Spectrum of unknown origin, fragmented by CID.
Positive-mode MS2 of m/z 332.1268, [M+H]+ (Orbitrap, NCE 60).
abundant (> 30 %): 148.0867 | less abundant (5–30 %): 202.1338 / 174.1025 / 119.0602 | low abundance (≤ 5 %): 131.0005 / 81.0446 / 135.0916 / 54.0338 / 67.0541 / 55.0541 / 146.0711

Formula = C16H18ClN5O
Smiles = Clc1cnc(OC2CCN(c3ccnc(C4CC4)n3)CC2)nc1
